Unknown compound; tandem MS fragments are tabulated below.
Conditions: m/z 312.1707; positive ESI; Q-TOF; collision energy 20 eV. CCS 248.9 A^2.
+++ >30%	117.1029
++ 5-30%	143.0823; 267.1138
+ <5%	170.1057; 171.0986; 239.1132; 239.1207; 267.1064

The [M+H]+ assignment implies a neutral mass of 312.1707 - 1.0073 = 311.1634 Da.
Of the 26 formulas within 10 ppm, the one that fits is C15H22FN3O3 (-3.5 ppm, RDBE 6).
Fragment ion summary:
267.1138 C13H16FN2O3+, loss of dimethylamine or ethylamine (C2H7N)
239.1207 C12H16FN2O2+, loss of C3H7NO
143.0823 C6H11N2O2+, loss of C9H12FNO
117.1029 C5H13N2O+, loss of C10H10FNO2
Answer: C15H22FN3O3, CCNC(=O)C(C)NC(=O)NC(C)COc1ccc(F)cc1
